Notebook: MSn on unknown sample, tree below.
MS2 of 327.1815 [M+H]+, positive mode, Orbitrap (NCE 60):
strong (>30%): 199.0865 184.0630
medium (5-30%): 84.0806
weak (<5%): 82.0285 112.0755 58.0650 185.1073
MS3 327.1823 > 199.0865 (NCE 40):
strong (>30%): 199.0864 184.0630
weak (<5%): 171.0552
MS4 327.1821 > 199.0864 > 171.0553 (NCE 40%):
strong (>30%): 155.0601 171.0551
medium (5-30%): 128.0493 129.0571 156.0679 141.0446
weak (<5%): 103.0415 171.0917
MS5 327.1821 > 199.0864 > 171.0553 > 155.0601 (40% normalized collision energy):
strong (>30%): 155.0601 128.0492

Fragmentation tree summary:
C18H23N4O2+ -(C6H12N2O)-> C12H11N2O+ -(C2H4)-> C10H7N2O+ -(O)-> C10H7N2+
Which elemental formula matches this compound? C18H22N4O2. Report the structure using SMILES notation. CCc1cc(NC(=O)N2CCCC(C(N)=O)C2)c2ccccc2n1. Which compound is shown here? N1-(2-ethylquinolin-4-yl)piperidine-1,3-dicarboxamide.
